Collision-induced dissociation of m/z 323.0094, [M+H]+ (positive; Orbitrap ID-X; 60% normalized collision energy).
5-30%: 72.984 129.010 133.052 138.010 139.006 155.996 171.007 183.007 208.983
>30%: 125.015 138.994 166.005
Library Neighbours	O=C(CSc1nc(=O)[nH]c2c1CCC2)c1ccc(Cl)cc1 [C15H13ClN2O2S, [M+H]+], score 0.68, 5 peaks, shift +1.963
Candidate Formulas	C13H8Cl2N4O2 (-1.0 ppm), C16H9ClF2OS (-2.9 ppm), C9H9ClFN4O4P (-4.0 ppm), C15H6F3O3P (+4.5 ppm), C9H8F2N4O3S2 (+4.8 ppm); 50 CHNOPSFCl formulas within 5 ppm
Formula	C13H8Cl2N4O2
Fragments	183.007 C6H4ClN4O+, 171.007 C5H4ClN4O+, 138.994 C7H4ClO+, 125.015 C7H6Cl+
Smiles	O=C(Cn1nc2ccc(Cl)nn2c1=O)c1ccc(Cl)cc1
